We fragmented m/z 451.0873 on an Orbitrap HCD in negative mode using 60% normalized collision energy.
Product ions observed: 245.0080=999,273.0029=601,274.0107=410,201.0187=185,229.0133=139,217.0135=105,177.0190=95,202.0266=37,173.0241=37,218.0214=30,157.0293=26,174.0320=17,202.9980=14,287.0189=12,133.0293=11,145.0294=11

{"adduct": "[M-H]-", "formula": "C20H20O12", "groups": "phenol; alcohol; methoxy; glycoside; benzene ring", "smiles": "COc1c(OC2OC(CO)C(O)C(O)C2O)cc(O)c2c(=O)c3c(O)ccc(O)c3oc12"}
